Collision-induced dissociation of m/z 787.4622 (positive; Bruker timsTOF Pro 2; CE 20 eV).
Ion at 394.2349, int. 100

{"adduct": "[2M+H]+", "formula": "C21H27N7O", "fragments": "394.2349 C21H28N7O+"}
